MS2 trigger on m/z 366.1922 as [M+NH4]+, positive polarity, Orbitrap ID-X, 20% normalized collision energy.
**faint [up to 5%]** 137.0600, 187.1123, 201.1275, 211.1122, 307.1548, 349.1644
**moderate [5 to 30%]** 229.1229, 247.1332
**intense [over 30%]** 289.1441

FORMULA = C19H24O6
FRAGMENTS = 289.1441 C17H21O4+, 247.1332 C15H19O3+, 229.1229 C15H17O2+
RDBE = 8
CLASS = Prenol lipids / Sesquiterpenoids
SMILES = CC(=O)OC1CCC(C)C2(C)C(OC(C)=O)c3c(C)coc3C(=O)C12
